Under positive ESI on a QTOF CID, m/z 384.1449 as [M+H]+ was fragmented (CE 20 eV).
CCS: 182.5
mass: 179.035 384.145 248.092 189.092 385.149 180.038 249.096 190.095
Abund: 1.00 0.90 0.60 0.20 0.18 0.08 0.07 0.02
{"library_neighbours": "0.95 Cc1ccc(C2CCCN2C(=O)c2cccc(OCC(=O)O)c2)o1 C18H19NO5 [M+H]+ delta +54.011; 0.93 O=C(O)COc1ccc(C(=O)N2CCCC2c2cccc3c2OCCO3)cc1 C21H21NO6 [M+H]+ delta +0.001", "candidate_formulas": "C9H19ClF5N9 (+1.1 ppm), C21H21NO6 (+1.9 ppm), C11H22F5N5O2S (-10.0 ppm); 100 CHNOPSFCl formulas within 10 ppm", "formula": "C21H21NO6", "fragments": "248.092 C13H14NO4+; 189.092 C12H13O2+; 179.035 C9H7O4+", "groups": "carboxylic acid; amide; benzene ring; pyrrolidine", "name": "2-{3-[2-(2,3-dihydro-1,4-benzodioxin-5-yl)pyrrolidine-1-carbonyl]phenoxy}acetic acid", "smiles": "O=C(O)COc1cccc(C(=O)N2CCCC2c2cccc3c2OCCO3)c1"}
